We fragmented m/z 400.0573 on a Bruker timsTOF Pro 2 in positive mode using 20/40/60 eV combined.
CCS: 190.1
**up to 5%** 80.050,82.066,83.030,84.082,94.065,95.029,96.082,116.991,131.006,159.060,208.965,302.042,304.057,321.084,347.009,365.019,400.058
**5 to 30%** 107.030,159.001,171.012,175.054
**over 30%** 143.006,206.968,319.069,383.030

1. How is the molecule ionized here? [M+H]+
2. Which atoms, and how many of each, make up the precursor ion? C13H20ClFN3O4S2+
3. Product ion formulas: 383.030 C13H17ClFN2O4S2+, 321.084 C13H19ClFN2O2S+, 319.069 C13H17ClFN2O2S+, 143.006 C7H5ClF+, 107.030 C7H4F+
4. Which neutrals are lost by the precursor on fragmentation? H3N (ammonia) to 383.030
5. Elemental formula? C13H19ClFN3O4S2
6. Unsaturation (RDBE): 5
7. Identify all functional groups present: sulfonamide, benzene ring, piperidine, aryl fluoride, aryl chloride
8. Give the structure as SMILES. Cc1cc(S(=O)(=O)N2CCCC(CNS(N)(=O)=O)C2)c(Cl)cc1F
